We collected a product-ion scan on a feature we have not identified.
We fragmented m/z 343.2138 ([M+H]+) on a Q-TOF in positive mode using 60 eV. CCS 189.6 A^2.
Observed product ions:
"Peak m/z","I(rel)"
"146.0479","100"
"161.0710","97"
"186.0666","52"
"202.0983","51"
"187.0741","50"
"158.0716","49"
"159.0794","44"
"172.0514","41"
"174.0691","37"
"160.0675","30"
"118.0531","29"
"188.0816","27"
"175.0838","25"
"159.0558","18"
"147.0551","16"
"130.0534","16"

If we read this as [M+H]+, the neutral should be 343.2138 - 1.0073 = 342.2065 Da.
33 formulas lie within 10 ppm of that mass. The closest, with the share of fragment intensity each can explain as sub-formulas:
C12H26N10S +0.8 ppm, 35%
C10H28FN8O2P +2.4 ppm, 42%
C19H26N4O2 +2.8 ppm, 86%
C12H23FN10O +7.3 ppm, 56%
C17H25F3N4 +9.9 ppm, 40%
Fragment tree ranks C19H26N4O2 first (+2.8 ppm, RDBE 9).
The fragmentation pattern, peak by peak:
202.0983 C11H12N3O+, loss of C8H15NO
186.0666 C10H8N3O+, loss of C9H19NO
172.0514 C9H6N3O+, loss of C10H21NO
161.0710 C9H9N2O+, loss of C10H18N2O
158.0716 C9H8N3+, loss of C10H19NO2
146.0479 C8H6N2O+, loss of C11H21N2O
118.0531 C7H6N2+, loss of C12H21N2O2
Give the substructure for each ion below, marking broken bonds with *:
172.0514 *N(*)c1ncnc2cccc(OC)c12
161.0710 *c1ncnc2cccc(OC)c12
146.0479 *Oc1cccc2ncnc(*)c12
Our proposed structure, COc1cccc2ncnc(N3CCN(CC4CCOCC4)CC3)c12, matches the formula C19H26N4O2.
